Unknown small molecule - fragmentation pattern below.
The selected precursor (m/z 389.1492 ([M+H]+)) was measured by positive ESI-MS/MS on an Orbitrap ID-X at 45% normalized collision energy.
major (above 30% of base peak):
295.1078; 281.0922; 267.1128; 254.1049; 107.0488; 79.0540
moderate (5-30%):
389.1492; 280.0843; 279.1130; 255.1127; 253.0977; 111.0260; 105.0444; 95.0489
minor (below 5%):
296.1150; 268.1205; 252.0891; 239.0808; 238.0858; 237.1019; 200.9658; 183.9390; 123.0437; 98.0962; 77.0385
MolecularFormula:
C23H20N2O4
SMILES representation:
COc1ccc2oc(-c3cccc(NC(=O)COc4ccccc4)c3C)nc2c1
